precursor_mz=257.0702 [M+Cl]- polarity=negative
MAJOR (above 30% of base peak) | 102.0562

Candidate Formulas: C11H14N2O3 (+1.6 ppm), C9H16F2N2S (+2.6 ppm), C8H15FN2O4 (-3.5 ppm)
Formula: C11H14N2O3
Precursor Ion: C11H14ClN2O3-
Fragments: 102.0562 C4H8NO2-
Name: 2-methyl-2-[(phenylcarbamoyl)amino]propanoic acid
Smiles: CC(C)(NC(=O)Nc1ccccc1)C(=O)O
Instrument: Orbitrap ID-X
Collision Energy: NCE 60%
